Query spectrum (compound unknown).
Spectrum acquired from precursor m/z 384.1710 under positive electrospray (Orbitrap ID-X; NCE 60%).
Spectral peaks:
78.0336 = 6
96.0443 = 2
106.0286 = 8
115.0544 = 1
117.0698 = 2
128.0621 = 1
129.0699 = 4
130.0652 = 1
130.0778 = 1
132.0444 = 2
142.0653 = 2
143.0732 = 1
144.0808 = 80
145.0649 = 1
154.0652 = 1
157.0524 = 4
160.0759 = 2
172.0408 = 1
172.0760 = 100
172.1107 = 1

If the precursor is [M+H]+, then M = 384.1710 - 1.0073 = 383.1637 Da.
Formula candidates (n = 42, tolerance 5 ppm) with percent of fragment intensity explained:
C24H21N3O2 +0.9 ppm, 99%
C21H22FN3O3 -2.1 ppm, 100%
C14H22FN9OS -3.9 ppm, 100%
Rather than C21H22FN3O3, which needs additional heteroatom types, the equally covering C24H21N3O2 is selected (+0.9 ppm, RDBE 16).
Assigned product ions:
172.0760 C11H10NO+, loss of C13H12N2O
157.0524 C10H7NO+, loss of C14H15N2O
144.0808 C10H10N+, loss of C14H12N2O2
106.0286 C6H4NO+, loss of C18H18N2O
78.0336 C5H4N+, loss of C19H18N2O2
Fragment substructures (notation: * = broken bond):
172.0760 *Cc1cc2cccc(C)c2[nH]c1=O
157.0524 *c1cc2cccc(C)c2[nH]c1=O
106.0286 *C(=O)c1cccnc1
78.0336 *c1cccnc1
Final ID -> Cc1ccccc1N(Cc1cc2cccc(C)c2[nH]c1=O)C(=O)c1cccnc1 | C24H21N3O2
